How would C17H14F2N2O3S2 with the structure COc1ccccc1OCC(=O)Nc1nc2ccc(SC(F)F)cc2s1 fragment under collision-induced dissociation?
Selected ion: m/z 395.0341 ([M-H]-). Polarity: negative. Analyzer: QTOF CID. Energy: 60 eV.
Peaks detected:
178.974 / 100, 179.982 / 44, 108.022 / 33, 206.969 / 28, 151.963 / 28, 164.971 / 6, 229.980 / 4, 270.999 / 3
